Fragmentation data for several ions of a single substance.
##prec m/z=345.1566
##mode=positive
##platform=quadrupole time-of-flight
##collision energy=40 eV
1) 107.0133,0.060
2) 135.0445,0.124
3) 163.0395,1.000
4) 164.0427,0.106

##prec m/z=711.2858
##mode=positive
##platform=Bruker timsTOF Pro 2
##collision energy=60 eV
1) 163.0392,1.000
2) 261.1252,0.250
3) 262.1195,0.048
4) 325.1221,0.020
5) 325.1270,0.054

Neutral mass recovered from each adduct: 344.1493 from 345.1566 as [M+H]+, 344.1483 from 711.2858 as [2M+Na]+.
Formula: C17H20N4O4. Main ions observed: from the [M+H]+ precursor, 163.0395 C9H7O3+; 135.0445 C8H7O2+; 107.0133 C6H3O2+. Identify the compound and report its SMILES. Cc1nc(CN2CCN(C(=O)c3ccc4c(c3)OCCO4)CC2)no1.
